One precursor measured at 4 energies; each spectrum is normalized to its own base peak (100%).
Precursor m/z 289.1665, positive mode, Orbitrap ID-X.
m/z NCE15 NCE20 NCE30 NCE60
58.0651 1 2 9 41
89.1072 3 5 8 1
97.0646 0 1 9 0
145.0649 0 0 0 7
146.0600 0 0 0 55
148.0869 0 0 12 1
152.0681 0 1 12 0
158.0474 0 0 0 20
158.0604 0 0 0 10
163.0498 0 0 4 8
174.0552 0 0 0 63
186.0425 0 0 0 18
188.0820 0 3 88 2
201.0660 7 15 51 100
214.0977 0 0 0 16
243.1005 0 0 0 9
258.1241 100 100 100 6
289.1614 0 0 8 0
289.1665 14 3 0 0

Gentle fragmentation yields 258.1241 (C14H16N3O2+) as the main ion, while stronger fragmentation makes 201.0660 (C11H9N2O2+) the main ion.
Adduct: [M+H]+
Fragments: 258.1241 C14H16N3O2+, 214.0977 C12H12N3O+, 201.0660 C11H9N2O2+, 188.0820 C10H10N3O+, 186.0425 C10H6N2O2+, 158.0474 C9H6N2O+, 58.0651 C3H8N+
Formula: C15H20N4O2
Smiles: CNCCN(C)C(=O)c1cn[nH]c1-c1ccc(OC)cc1
